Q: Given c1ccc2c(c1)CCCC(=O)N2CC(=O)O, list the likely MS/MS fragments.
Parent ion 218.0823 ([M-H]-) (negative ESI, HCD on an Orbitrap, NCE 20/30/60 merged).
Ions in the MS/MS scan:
mass = np.array([116.051,118.066,130.066,142.066,144.045,144.082,146.097,156.081,160.076,172.076,174.092,218.081])
height = np.array([0.38,0.05,0.25,0.02,0.03,0.12,0.07,0.05,0.04,0.06,1.00,0.63])
ion = ["C8H6N-","C8H8N-","C9H8N-","C10H8N-","C9H6NO-","C10H10N-","C10H12N-","C11H10N-","C10H10NO-","C11H10NO-","C11H12NO-","C12H12NO3-"]
